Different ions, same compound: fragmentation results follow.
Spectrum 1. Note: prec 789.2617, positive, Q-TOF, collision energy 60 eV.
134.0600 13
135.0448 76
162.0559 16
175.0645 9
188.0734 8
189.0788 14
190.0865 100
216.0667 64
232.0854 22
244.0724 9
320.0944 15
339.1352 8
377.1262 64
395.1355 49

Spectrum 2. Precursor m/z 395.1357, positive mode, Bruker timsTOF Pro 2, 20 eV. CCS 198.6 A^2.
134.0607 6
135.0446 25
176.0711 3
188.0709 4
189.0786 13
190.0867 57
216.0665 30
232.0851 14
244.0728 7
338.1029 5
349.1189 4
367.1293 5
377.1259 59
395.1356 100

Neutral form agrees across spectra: 394.1272 from 789.2617 as [2M+H]+; 394.1284 from 395.1357 as [M+H]+.
1. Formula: C20H18N4O5
2. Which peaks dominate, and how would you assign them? from the [2M+H]+ precursor, 395.1355 C20H19N4O5+; 189.0788 C9H9N4O+; 162.0559 C9H8NO2+; 135.0448 C8H7O2+; 134.0600 C8H8NO+
3. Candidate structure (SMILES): c1c(CNC(=O)c2nnn(-c3ccc4c(c3)OCCO4)c2C)cccc1C(=O)O
